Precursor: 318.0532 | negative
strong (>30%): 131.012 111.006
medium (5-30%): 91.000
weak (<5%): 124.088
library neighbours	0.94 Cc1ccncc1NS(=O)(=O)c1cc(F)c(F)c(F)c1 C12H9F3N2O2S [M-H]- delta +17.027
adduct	[M-H]-
candidate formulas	C12H12F3N3O2S (+0.8 ppm), C11H23Cl2NOS2 (+2.1 ppm), C17H15ClFNS (+2.2 ppm); 75 CHNOPSFCl formulas within 10 ppm
formula	C12H12F3N3O2S
precursor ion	C12H11F3N3O2S-
fragments	131.012 C6H2F3-; 124.088 C6H10N3-; 111.006 C6HF2-
groups	sulfonamide; benzene ring; pyrazole; aryl fluoride
smiles	CC(C)c1cc(NS(=O)(=O)c2cc(F)c(F)c(F)c2)[nH]n1
name	3,4,5-trifluoro-N-[3-(propan-2-yl)-1H-pyrazol-5-yl]benzene-1-sulfonamide
instrument	Bruker timsTOF Pro 2
collision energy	60 eV
ccs	163.7
